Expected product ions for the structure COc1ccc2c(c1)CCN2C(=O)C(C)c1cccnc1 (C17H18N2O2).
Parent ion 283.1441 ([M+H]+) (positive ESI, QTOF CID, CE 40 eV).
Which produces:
mz | Relative intensity
79.043 | 48
93.058 | 22
106.066 | 999
107.074 | 404
108.082 | 166
119.074 | 33
120.044 | 25
133.053 | 21
134.061 | 402
135.069 | 148
149.084 | 39
283.143 | 39
Ion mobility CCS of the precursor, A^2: 175.0
